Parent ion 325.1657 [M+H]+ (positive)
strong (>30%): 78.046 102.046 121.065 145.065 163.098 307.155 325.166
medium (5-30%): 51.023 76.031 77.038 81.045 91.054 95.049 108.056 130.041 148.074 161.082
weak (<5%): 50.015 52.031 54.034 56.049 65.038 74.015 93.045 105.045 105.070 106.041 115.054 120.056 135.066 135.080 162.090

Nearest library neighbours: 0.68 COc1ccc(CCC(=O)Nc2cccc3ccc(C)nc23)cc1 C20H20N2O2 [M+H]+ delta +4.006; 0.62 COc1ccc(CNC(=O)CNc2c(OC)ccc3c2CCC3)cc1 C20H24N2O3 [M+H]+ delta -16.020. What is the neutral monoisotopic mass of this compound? 324.1586. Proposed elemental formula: C18H20N4O2. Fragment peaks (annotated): 163.098 C8H11N4+; 121.065 C8H9O+; 102.046 C8H6+. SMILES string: CCc1nc2c(NC(=O)CCc3ccc(OC)cc3)cccn2n1. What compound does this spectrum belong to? N-{2-ETHYL-[1,2,4]TRIAZOLO[1,5-A]PYRIDIN-8-YL}-3-(4-METHOXYPHENYL)PROPANAMIDE. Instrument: Orbitrap ID-X, MSn scans merged into one pseudo-MS2. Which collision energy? merged NCE 20/30/40/60.
